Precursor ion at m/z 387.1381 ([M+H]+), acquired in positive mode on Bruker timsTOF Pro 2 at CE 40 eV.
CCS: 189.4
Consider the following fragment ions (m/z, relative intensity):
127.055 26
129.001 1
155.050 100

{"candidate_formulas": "C19H20FN4O2P (+0.1 ppm), C20H22N2O4S (+2.1 ppm), C9H23Cl2F3N8O (-4.1 ppm); 142 CHNOPSFCl formulas within 10 ppm", "formula": "C20H22N2O4S", "smiles": "O=C(c1ccc2ccccc2c1)N1CCN(C(=O)C2CCS(=O)(=O)C2)CC1"}
